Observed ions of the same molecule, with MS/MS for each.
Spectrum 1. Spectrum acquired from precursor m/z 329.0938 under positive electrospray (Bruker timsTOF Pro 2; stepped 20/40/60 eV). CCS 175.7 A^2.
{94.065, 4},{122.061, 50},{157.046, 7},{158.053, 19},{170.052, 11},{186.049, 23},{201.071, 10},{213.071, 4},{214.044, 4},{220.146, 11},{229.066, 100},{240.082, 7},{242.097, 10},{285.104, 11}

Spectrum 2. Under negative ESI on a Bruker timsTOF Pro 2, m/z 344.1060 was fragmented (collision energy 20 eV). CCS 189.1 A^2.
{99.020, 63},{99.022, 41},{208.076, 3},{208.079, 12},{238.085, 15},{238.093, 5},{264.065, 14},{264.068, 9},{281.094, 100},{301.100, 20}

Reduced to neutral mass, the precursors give 345.1131 from 329.0938 as [M+H-NH3]+; 345.1133 from 344.1060 as [M-H]-.
Formula: C17H16FN3O4
Fragments: from the [M-H]- precursor, 301.100 C16H14FN2O3-, 264.065 C16H10NO3-, 208.076 C14H10NO-, 99.020 C3H3N2O2-
Smiles: COc1ccc(-c2ccc(C(=O)NC(C(N)=O)C(N)=O)c(F)c2)cc1
